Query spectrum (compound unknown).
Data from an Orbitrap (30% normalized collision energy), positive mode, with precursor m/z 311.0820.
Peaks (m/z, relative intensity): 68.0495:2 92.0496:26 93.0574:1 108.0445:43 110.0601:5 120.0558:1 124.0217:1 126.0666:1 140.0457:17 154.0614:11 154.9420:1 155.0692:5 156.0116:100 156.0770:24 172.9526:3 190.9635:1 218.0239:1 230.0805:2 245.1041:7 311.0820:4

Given [M+H]+, one obtains M = 311.0820 - 1.0073 = 310.0747 Da.
34 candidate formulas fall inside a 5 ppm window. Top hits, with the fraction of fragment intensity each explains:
C9H15FN4O5S 0.0 ppm, 98%
C10H8F2N8O2 +2.9 ppm, 95%
C12H14N4O4S +3.7 ppm, 98%
Candidate C12H14N4O4S preferred (+3.7 ppm, RDBE 8); candidates such as C9H15FN4O5S achieve the same coverage only with more heteroatom kinds.
Formulas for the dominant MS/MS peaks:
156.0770 C6H10N3O2+, loss of C6H5NO2S
156.0116 C6H6NO2S+, loss of C6H9N3O2
154.0614 C6H8N3O2+, loss of C6H7NO2S
140.0457 C5H6N3O2+, loss of C7H9NO2S
92.0496 C6H6N+, loss of C6H9N3O4S
Identified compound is Sulfadoxine; C12H14N4O4S; COc1ncnc(NS(=O)(=O)c2ccc(N)cc2)c1OC
